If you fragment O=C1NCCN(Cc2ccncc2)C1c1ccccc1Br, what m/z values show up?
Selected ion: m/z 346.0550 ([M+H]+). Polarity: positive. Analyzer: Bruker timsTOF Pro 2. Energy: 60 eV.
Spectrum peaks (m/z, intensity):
[80.0498, 100] [C5H6N+]
[92.0505, 10] [C6H6N+]
[93.0576, 33] [C6H7N+]
[94.0650, 10] [C6H8N+]
[103.0555, 7]
[104.0623, 38]
[106.0647, 10] [C7H8N+]
[130.0661, 16] [C9H8N+]
[131.0733, 8] [C9H9N+]
[146.0612, 11] [C9H8NO+]
[168.9652, 9] [C7H6Br+]
